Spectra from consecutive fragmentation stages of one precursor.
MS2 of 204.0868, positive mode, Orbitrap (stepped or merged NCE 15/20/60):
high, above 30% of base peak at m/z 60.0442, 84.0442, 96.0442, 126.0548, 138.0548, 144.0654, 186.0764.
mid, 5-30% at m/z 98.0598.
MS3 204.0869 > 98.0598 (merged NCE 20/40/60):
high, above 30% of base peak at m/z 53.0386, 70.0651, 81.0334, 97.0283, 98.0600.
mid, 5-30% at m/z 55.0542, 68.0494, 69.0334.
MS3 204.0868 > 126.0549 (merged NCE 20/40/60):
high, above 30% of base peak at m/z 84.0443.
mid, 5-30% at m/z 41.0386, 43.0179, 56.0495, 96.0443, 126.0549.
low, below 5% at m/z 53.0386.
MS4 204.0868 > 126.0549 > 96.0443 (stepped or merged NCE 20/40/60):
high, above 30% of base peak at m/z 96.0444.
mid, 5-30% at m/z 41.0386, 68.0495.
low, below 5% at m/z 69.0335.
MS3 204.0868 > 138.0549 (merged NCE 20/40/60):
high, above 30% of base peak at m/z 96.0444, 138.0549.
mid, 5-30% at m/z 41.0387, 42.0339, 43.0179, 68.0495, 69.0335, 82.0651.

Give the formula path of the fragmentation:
C8H14NO5+ -(C3H6O4)-> C5H8NO+
C8H14NO5+ -(C2H6O3)-> C6H8NO2+ -(CH2O)-> C5H6NO+
C8H14NO5+ -(CH6O3)-> C7H8NO2+
{"adduct": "[M+H-H2O]+", "formula": "C8H15NO6", "smiles": "CC(=O)NC1C(O)OC(CO)C(O)C1O", "reported_from": "Homo sapiens, Escherichia coli, Caenorhabditis elegans"}
